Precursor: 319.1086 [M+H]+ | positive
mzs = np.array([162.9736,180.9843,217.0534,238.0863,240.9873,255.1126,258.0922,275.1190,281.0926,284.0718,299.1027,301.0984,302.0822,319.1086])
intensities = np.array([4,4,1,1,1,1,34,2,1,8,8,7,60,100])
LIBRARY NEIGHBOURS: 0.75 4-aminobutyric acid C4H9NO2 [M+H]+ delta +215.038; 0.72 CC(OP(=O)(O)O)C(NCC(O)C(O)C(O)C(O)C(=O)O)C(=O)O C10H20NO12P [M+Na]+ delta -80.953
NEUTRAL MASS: 318.1016
FORMULA: C16H15FN2O4
FRAGMENTS: 302.0822 C16H13FNO4+; 301.0984 C16H14FN2O3+; 299.1027 C16H15N2O4+; 284.0718 C16H11FNO3+; 258.0922 C15H13FNO2+
CLASS: Organoheterocyclic compounds > Quinolines and derivatives > Quinoline carboxylic acids
GROUPS: carboxylic acid, primary amine, benzene ring, pyridine, aryl fluoride
SMILES: CC1COc2c(C3(N)CC3)c(F)cc3c(=O)c(C(=O)O)cn1c23
NAME: Pazufloxacin
INSTRUMENT: Orbitrap ID-X
COLLISION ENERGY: NCE 20%
